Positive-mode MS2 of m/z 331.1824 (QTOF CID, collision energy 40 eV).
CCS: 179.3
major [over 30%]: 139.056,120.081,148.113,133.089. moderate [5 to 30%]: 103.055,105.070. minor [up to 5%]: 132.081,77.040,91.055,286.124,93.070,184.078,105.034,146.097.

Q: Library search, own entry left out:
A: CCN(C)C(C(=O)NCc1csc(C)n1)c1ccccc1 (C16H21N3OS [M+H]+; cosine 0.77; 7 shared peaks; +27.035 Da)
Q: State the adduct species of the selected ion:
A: [M+H]+
Q: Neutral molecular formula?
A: C19H23FN2O2
Q: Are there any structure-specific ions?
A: 91.055 = benzyl/tropylium
Q: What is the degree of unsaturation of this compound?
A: 9
Q: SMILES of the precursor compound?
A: c1cccc(C(CN(C)C)NC(=O)Cc2ccc(OC)c(F)c2)c1
